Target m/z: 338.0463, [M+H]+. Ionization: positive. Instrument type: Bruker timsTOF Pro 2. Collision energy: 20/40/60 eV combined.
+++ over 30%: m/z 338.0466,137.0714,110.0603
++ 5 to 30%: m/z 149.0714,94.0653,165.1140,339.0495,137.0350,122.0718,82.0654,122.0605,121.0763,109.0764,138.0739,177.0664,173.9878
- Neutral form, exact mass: 337.0385
- Top-ranked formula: C15H13Cl2N3O2
- Precursor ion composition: C15H14Cl2N3O2+
- Deduced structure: O=C(Cn1cnc2c(c1=O)CCC2)Nc1ccc(Cl)c(Cl)c1
- Name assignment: N-(3,4-dichlorophenyl)-2-{4-oxo-3H,4H,5H,6H,7H-cyclopenta[d]pyrimidin-3-yl}acetamide
